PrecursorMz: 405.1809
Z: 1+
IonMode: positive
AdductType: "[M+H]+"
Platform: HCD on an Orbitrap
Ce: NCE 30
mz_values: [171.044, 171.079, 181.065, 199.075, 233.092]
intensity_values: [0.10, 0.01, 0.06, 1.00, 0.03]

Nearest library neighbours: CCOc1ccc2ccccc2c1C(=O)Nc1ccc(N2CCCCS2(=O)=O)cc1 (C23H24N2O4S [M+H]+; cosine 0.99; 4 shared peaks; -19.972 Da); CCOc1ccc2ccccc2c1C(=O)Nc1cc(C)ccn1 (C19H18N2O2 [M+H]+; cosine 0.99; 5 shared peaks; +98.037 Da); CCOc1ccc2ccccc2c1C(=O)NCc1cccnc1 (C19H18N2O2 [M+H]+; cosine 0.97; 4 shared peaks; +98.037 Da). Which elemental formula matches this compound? C24H24N2O4. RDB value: 14. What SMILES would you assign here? O=C1CCCN1c1ccc(NC(=O)c2c(OCC)ccc3ccccc23)cc1OC.
